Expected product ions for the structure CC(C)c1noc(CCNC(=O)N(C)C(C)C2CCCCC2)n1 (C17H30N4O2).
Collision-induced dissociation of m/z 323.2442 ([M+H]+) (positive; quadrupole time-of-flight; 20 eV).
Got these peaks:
69.0705 0.08 = C5H9+
111.1175 1.00 = C8H15+
142.1597 0.05 = C9H20N+
156.1141 0.11 = C7H14N3O+
168.1389 0.02 = C10H18NO+
182.0931 0.08 = C8H12N3O2+
213.1353 0.13 = C9H17N4O2+
323.2454 0.30 = C17H31N4O2+
CCS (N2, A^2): 182.8
